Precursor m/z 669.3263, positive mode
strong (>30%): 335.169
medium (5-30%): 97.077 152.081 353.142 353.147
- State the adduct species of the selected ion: [2M+H]+
- Elemental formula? C17H20F2N4O
- For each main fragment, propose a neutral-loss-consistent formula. 152.081 C7H10N3O+, 97.077 C5H9N2+
- SMILES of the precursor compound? O=C(NCc1cnn(C)c1C)N(Cc1ccc(F)cc1F)C1CC1
- Which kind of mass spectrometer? Bruker timsTOF Pro 2
- CE: 40 eV
- Collision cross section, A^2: 236.1
